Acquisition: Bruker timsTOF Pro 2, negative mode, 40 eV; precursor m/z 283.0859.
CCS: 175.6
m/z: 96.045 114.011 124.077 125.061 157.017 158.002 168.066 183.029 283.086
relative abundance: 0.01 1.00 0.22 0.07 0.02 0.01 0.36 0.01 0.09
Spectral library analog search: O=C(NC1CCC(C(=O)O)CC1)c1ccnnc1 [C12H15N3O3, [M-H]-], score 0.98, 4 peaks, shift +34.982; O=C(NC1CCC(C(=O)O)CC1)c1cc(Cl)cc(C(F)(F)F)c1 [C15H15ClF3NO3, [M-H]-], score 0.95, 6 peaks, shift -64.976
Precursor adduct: [M-H]-
Mass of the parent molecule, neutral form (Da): 284.0928
Which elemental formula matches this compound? C13H17ClN2O3
Major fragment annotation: 168.066 C8H10NO3-, 125.061 C7H9O2-, 124.077 C7H10NO-, 114.011 C5H5ClN-
How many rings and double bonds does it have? 6
Any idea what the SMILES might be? Cn1cc(Cl)cc1C(=O)NC1CCC(C(=O)O)CC1
